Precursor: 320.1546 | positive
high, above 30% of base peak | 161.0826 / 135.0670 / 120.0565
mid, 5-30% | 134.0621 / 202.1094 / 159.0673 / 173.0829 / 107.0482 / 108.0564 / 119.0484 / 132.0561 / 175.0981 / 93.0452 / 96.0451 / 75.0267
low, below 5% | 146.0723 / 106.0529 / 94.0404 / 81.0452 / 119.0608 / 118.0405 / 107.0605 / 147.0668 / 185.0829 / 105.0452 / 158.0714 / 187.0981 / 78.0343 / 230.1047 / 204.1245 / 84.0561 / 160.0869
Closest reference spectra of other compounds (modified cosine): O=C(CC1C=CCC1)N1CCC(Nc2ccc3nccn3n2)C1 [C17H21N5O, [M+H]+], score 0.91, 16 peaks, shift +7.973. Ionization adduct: [M+H]+. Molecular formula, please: C15H21N5OS. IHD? 8. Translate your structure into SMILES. CSC(C)CC(=O)N1CCC(Nc2ccc3nccn3n2)C1. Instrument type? Bruker timsTOF Pro 2. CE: 60 eV. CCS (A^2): 175.3.
